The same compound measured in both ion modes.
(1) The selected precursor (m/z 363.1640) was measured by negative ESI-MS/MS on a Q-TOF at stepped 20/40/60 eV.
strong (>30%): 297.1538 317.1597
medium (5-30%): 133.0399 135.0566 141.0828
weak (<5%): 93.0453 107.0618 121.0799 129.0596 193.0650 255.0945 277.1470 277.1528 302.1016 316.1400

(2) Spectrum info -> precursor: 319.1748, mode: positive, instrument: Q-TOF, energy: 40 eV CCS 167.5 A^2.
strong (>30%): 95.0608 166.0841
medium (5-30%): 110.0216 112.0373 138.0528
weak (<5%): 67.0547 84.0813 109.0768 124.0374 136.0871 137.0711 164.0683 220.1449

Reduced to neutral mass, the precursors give 318.1658 from 363.1640 as [M+HCOO]-, 318.1675 from 319.1748 as [M+H]+.
Elemental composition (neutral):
C14H21F3N4O
Which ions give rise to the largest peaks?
from the [M+HCOO]- precursor, 317.1597 C14H20F3N4O-, 141.0828 C7H10FN2-, 135.0566 C7H7N2O-, 133.0399 C7H5N2O-, 93.0453 C5H5N2-
Tentative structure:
FC(F)(F)CN1CCCC(NC(=O)CCc2ccnn2C)C1
